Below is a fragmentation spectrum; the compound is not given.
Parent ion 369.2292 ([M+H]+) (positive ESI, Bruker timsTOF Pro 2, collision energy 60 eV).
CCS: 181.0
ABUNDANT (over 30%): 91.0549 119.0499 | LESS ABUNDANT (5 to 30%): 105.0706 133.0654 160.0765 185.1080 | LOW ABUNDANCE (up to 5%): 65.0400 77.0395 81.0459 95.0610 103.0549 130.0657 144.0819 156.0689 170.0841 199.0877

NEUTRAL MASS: 368.2212
PRECURSOR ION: C21H29N4O2+
FRAGMENTS: 185.1080 C12H13N2+; 160.0765 C10H10NO+; 133.0654 C9H9O+; 119.0499 C8H7O+; 91.0549 C7H7+
DIAGNOSTIC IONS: 91.0549 = benzyl/tropylium, 77.0395 = phenyl
FORMULA: C21H28N4O2
RDBE: 10
GROUPS: amide; tertiary amine; benzene ring; morpholine; pyrrolidine; pyrazole
SMILES: Cn1cc(CC2CCN(C(=O)c3cccc(CN4CCOCC4)c3)C2)cn1
